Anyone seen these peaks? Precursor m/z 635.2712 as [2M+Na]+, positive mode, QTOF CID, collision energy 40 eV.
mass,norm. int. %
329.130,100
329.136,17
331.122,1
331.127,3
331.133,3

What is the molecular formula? C16H22N2O2S.
